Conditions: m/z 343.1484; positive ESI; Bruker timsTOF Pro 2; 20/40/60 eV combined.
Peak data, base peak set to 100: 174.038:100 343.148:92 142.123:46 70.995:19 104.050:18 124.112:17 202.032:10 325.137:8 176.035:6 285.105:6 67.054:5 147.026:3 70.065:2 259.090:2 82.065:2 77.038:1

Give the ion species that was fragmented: [M+H]+
What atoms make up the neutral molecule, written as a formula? C19H22N2O2S
Output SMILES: c1(-c2ccccc2)nc(CC(=O)N(CC2CC(O)C2)C2CC2)cs1
